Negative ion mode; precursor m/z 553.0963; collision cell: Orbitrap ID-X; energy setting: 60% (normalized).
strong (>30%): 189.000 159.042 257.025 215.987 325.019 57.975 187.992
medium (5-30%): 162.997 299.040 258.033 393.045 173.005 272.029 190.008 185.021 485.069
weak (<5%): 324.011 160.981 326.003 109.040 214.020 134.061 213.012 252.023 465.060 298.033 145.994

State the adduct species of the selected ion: [M-H]-
Neutral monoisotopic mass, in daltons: 554.1036
Annotate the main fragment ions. 485.069 C26H12F3N4OS-, 393.045 C22H9N4O2S-, 214.020 C11H6N2OS-, 190.008 C8H4N3OS-, 159.042 C8H6F3-
What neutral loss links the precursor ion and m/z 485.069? CH5FO2
What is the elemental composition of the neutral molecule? C27H18F4N4O3S
Assign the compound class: Ethers
Q: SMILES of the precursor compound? C1CC1C(=O)Nc1nc2ccc(Oc3ccc(F)c(NC(=O)Cc4cccc(C(F)(F)F)c4)c3)c(C#N)c2s1
